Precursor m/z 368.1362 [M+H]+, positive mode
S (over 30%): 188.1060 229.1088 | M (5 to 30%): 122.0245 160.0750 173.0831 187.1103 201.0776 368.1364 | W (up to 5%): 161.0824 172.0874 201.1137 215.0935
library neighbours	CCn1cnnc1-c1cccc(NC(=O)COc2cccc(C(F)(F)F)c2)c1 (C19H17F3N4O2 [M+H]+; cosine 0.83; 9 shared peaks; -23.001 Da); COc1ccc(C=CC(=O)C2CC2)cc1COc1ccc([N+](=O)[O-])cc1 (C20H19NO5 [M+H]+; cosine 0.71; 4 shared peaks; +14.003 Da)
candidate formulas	C18H17N5O4 (+2.4 ppm), C9H24Cl2FN7O3 (-3.4 ppm), C13H18ClN9O2 (+4.7 ppm), C15H23F2NO5S (+6.6 ppm), C18H22FNO4S (+9.7 ppm); 87 CHNOPSFCl formulas within 10 ppm
formula	C18H17N5O4
fragments	229.1088 C12H13N4O+; 201.0776 C10H9N4O+; 122.0245 C6H4NO2+
groups	amide; nitro; benzene ring
smiles	c1ccc([N+](=O)[O-])c(OCC(=O)Nc2cccc(-c3nncn3CC)c2)c1
instrument	Bruker timsTOF Pro 2
collision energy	40 eV
ccs	256.5
